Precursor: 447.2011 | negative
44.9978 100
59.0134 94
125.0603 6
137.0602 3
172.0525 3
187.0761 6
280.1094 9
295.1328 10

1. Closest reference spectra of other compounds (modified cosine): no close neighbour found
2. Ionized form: [M+HCOO]-
3. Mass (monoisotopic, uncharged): 402.2042
4. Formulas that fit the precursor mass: C22H25F3N4 (-0.6 ppm), C27H30OS (+2.9 ppm), C23H30O6 (-3.3 ppm); 44 CHNOPSFCl formulas within 5 ppm
5. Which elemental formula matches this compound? C23H30O6
6. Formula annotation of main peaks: 295.1328 C19H19O3-, 280.1094 C18H16O3-, 187.0761 C12H11O2-, 172.0525 C11H8O2-, 125.0603 C7H9O2-, 59.0134 C2H3O2-, 44.9978 CHO2-
7. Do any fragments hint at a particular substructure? 59.0134 = acetate or sugar cross-ring ion
8. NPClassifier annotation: Terpenoids; Steroids; Pregnane steroids
9. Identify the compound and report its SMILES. CC(=O)OCC(=O)C1(O)CCC2C3CCC4=CC(=O)C=CC4(C)C3C(O)CC21C
10. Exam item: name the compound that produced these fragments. prednisolone acetate
11. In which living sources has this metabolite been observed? Rehmannia glutinosa
12. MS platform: Orbitrap ID-X
13. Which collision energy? NCE 60
